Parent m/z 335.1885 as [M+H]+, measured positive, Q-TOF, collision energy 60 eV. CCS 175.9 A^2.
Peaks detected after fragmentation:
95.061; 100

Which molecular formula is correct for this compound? C17H23FN4O2
Proposed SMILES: Cc1cc(C(=O)N(C)CC2CC(F)CN2Cc2cnn(C)c2)co1
